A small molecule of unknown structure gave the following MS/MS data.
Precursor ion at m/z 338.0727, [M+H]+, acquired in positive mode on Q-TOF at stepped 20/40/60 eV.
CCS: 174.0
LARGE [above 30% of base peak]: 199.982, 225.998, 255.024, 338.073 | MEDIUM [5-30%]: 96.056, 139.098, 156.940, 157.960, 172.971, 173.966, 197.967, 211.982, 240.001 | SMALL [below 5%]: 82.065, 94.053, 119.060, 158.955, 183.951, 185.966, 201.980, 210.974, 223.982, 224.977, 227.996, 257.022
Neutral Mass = 337.0651
Fragments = 255.024 C9H12BrN4+; 225.998 C8H9BrN3+; 199.982 C6H7BrN3+
Formula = C12H16BrN7
Rdbe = 8
Smiles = Cc1nc(CN2CCN(c3ncc(Br)cn3)CC2)n[nH]1
